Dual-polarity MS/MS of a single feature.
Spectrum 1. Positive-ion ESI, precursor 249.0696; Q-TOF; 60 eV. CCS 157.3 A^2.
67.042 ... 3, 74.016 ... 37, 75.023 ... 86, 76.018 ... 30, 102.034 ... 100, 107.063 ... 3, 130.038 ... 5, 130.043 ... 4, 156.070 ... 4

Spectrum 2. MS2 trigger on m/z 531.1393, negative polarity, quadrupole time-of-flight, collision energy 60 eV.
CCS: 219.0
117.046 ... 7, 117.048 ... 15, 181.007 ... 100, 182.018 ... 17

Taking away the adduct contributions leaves 266.0729 from 249.0696 as [M+H-H2O]+, 266.0733 from 531.1393 as [2M-H]-.
What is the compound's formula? C12H14N2O3S
Exercise: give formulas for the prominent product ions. from the [M+H-H2O]+ precursor, 102.034 C7H4N+, 75.023 C6H3+, 74.016 C6H2+
Putative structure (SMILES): CC1(O)CC(NS(=O)(=O)c2cccc(C#N)c2)C1
Compound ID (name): 3-cyano-N-[(1r,3s)-3-hydroxy-3-methylcyclobutyl]benzene-1-sulfonamide
